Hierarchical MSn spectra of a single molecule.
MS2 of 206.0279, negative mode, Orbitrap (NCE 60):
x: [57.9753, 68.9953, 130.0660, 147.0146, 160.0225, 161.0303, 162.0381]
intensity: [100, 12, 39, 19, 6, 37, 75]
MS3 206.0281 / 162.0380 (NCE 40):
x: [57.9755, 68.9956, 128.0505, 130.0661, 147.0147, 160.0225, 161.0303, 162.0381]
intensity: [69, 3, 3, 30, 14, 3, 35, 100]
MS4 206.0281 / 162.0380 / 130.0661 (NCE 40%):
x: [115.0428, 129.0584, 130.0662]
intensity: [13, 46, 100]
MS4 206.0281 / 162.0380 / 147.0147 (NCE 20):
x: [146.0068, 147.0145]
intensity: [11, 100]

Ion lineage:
C10H8NO2S-, minus CO2 gives C9H8NS-, minus S gives C9H8N-
C10H8NO2S-, minus CO2 gives C9H8NS-, minus CH3 gives C8H5NS-
{"adduct": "[M-H]-", "formula": "C10H9NO2S", "smiles": "Cc1cc(C)c2cc(C(=O)O)sc2n1", "name": "4,6-dimethylthieno[2,3-b]pyridine-2-carboxylic acid"}
